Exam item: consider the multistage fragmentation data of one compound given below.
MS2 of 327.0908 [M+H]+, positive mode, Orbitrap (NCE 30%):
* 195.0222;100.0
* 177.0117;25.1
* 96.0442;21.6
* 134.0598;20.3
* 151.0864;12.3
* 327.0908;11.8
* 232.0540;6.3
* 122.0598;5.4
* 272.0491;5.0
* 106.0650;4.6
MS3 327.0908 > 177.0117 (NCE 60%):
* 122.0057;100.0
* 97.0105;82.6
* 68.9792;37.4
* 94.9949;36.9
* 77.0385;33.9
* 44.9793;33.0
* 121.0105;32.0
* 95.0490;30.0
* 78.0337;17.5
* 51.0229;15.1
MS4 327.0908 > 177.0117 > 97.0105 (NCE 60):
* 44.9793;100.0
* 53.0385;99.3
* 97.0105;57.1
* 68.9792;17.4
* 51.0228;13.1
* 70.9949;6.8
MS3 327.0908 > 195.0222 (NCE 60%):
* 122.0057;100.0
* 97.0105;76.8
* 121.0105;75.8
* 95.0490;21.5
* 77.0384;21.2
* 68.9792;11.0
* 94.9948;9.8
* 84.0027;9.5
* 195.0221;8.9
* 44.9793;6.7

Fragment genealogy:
C16H15N4O2S+ -(C8H10N2O)-> C8H5N2OS+
Question: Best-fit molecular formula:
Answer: C16H14N4O2S
Question: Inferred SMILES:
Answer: O=C(c1cc(-c2cccs2)[nH]n1)N1CC(Oc2cccnc2)C1
